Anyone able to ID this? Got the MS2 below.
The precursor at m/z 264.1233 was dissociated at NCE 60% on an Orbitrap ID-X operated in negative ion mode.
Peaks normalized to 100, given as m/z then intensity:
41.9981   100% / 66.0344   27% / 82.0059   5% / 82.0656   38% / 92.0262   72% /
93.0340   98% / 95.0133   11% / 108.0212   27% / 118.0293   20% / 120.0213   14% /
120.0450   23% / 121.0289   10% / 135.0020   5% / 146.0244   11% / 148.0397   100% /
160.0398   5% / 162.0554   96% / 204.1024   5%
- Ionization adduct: [M-H]-
- Deduce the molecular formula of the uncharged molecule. C14H19NO4
- Groups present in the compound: carboxylic acid, amide, methoxy, benzene ring
- Output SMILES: COc1ccc(C(=O)NC(CC(C)C)C(=O)O)cc1
